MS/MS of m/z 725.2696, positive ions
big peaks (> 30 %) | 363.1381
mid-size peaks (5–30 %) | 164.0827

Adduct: [2M+H]+
Formula: C18H20ClFN4O
Instrument: Bruker timsTOF Pro 2
Collision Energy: 60 eV
Ccs: 256.0
